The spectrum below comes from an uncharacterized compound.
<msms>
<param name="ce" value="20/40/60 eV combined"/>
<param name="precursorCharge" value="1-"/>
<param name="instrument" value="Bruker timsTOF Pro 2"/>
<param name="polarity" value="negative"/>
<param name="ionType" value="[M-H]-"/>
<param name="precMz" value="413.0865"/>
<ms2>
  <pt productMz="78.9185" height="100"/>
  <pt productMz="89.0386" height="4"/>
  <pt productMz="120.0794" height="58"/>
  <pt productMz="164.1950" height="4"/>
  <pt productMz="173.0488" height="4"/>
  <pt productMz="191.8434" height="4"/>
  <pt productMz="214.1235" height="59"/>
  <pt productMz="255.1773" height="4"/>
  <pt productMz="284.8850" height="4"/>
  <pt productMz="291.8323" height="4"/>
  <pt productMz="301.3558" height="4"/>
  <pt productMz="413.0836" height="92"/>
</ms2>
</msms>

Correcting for [M-H]-, the parent compound comes out at 413.0865 + 1.0073 = 414.0938 Da.
The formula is C21H23BrN2O2 (-1.2 ppm, RDBE 11).
Major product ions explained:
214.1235 C14H16NO-, loss of C7H6BrNO
89.0386 C7H5-, loss of C14H17BrN2O2
78.9185 Br-, loss of C21H22N2O2; bromide
Putative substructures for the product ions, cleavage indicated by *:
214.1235 *CCC(CC*)C(=O)Nc1ccc(CC)cc1
89.0386 *Cc1ccc(*)cc1
Annotation: CCc1ccc(NC(=O)C2CCN(C(=O)c3ccc(Br)cc3)CC2)cc1, C21H23BrN2O2
